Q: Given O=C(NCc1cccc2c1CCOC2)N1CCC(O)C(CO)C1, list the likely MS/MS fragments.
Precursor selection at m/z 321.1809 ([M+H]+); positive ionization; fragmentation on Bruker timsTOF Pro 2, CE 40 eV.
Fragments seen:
(84.0808,9); (91.0545,6); (96.0811,59); (112.0758,3); (114.0918,36); (115.0547,16); (117.0705,100); (128.0715,5); (132.1023,14); (140.0705,4); (147.0815,38)
